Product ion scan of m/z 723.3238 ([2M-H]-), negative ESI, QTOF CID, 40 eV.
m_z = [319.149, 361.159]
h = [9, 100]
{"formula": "C16H24F2N2O5", "rdbe": "5", "smiles": "CC(=O)N(CC(=O)O)CC1CN(C(=O)C2CCC(F)(F)CC2)CCO1"}
